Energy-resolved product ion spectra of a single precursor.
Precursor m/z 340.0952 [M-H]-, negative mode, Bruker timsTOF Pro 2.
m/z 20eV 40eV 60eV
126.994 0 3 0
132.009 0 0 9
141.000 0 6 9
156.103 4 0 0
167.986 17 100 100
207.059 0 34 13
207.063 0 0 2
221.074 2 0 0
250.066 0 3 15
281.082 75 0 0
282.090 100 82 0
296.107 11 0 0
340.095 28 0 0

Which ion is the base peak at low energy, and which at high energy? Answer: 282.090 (C14H17ClNO3-) and 167.986 (C7H3ClNO2-), respectively.
FRAGMENTS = 296.107 C15H19ClNO3-; 282.090 C14H17ClNO3-; 281.082 C14H16ClNO3-; 250.066 C13H13ClNO2-; 167.986 C7H3ClNO2-
FORMULA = C16H20ClNO5
SMILES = COC1(C(=O)Nc2ccc(OCC(=O)O)c(Cl)c2)CCCCC1
NAME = 2-[2-chloro-4-(1-methoxycyclohexaneamido)phenoxy]acetic acid
